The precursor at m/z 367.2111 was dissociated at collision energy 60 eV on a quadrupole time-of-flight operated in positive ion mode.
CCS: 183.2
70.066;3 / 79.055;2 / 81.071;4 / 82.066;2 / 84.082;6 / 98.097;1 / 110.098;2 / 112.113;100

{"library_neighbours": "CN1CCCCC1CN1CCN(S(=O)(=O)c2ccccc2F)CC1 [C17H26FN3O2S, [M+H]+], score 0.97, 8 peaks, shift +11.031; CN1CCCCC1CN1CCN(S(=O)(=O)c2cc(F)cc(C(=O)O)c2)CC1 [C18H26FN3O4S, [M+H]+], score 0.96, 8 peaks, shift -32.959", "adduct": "[M+H]+", "candidate_formulas": "C19H25F3N4 (+1.9 ppm), C16H27ClN8 (-2.4 ppm), C18H30ClF3N2 (-3.1 ppm), C18H35FO2S2 (-6.6 ppm); 44 CHNOPSFCl formulas within 10 ppm", "formula": "C19H25F3N4", "diagnostic_ions": "84.082 = tetrahydropyridinium (piperidine type)", "name": "2-{4-[(1-methylpiperidin-2-yl)methyl]piperazin-1-yl}-5-(trifluoromethyl)benzonitrile", "smiles": "CN1CCCCC1CN1CCN(c2ccc(C(F)(F)F)cc2C#N)CC1"}
